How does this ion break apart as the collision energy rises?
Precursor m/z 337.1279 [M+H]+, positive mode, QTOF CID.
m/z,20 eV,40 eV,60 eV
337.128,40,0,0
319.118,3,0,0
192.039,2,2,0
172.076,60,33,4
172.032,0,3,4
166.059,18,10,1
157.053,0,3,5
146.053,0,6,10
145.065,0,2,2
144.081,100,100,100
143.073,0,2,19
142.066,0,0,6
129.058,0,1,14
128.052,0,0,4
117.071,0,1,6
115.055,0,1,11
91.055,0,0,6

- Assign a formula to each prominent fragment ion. 172.076 C11H10NO+; 166.059 C5H7F3N3+
- What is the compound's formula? C16H15F3N4O
- What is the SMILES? Cc1c(C(F)(F)F)n[nH]c1NC(=O)Cc1c[nH]c2cccc(C)c12
- Give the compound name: 2-(4-methyl-1H-indol-3-yl)-N-[4-methyl-3-(trifluoromethyl)-1H-pyrazol-5-yl]acetamide
